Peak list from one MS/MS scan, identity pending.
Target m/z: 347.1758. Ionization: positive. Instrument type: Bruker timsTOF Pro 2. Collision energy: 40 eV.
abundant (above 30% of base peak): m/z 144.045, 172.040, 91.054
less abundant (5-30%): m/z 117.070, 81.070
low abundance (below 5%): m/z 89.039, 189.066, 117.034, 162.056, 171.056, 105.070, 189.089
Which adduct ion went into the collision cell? [M+H]+
Neutral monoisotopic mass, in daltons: 346.1681
Which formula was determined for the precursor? C22H23N2O2+
Major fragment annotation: 172.040 C10H6NO2+, 144.045 C9H6NO+, 117.070 C9H9+, 91.054 C7H7+, 81.070 C6H9+
Interpret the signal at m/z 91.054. C7H7+
Which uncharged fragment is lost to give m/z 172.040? C12H17N
Are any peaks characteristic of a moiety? 91.054 = benzyl/tropylium
MolecularFormula: C22H22N2O2
RDBE: 13
Functional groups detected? amide; benzene ring; pyridine
Putative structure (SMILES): O=C(NC1CCCC(c2ccccc2)C1)c1cc2ccccc2c(=O)[nH]1
